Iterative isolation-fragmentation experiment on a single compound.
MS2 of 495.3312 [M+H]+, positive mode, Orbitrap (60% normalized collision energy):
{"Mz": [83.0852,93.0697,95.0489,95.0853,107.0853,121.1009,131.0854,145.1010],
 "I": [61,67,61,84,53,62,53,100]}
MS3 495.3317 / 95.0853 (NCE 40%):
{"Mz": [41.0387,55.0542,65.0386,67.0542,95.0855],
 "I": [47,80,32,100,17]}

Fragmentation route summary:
C28H47O7+, minus C21H36O7 gives C7H11+
Question: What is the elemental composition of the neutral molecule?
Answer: C28H46O7
Question: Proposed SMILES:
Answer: C1CC2C(=CC(=O)C3CC(O)C(O)CC32C)C2(O)CCC(C(C)(O)C(O)CC(C)(O)C(C)C)C12C
Question: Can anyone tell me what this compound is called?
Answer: Panuosterone
Question: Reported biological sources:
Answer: Tapinella panuoides
